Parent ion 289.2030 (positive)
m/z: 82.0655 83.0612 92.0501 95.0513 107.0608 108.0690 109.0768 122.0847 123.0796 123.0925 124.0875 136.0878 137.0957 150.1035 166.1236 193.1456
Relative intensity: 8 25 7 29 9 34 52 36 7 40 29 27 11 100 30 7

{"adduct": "[M+H]+", "neutral_mass": "288.1950", "candidate_formulas": "C16H24N4O (+2.5 ppm), C14H29N2O2P (-3.3 ppm), C15H29ClN2O (-3.9 ppm), C11H24F4N4 (+7.0 ppm), C13H28N4OS (-9.2 ppm); 9 CHNOPSFCl formulas within 10 ppm", "formula": "C16H24N4O", "smiles": "Cc1cc(N2CCN(C(=O)C3CCCC3)CC2)nc(C)n1", "instrument": "Bruker timsTOF Pro 2", "collision_energy": "60 eV", "ccs": "176.2"}
